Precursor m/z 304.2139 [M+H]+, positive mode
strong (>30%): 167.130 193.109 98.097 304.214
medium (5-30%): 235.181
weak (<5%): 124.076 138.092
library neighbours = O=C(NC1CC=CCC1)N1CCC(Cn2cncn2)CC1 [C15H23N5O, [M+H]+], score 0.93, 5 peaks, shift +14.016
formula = C16H25N5O
smiles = O=C(NCC1CC=CCC1)N1CCC(Cn2cncn2)CC1
instrument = Bruker timsTOF Pro 2
collision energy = 20 eV
ccs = 175.2
